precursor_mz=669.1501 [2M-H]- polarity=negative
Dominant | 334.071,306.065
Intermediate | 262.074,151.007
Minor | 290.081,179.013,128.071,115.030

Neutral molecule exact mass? 335.0785
Proposed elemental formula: C14H14ClN5O3
What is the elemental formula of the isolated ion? C28H27Cl2N10O6-
Which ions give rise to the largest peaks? 290.081 C13H13ClN5O-, 179.013 C7H4ClN4-
Functional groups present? carboxylic acid; amide; benzene ring; piperidine; aryl chloride
What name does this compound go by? 1-[2-chloro-4-(1H-1,2,3,4-tetrazol-1-yl)benzoyl]piperidine-3-carboxylic acid
Write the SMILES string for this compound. O=C(O)C1CCCN(C(=O)c2ccc(-n3cnnn3)cc2Cl)C1
MS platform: Bruker timsTOF Pro 2
CE: 40 eV
CCS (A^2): 241.3
